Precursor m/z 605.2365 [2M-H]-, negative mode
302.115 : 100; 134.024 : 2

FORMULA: C15H17N3O4
FRAGMENTS: 302.115 C15H16N3O4-
SMILES: CNC(=O)C1CCCN(C(=O)c2ccc3oc(=O)[nH]c3c2)C1
INSTRUMENT: Bruker timsTOF Pro 2
COLLISION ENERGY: 60 eV
CCS: 243.9
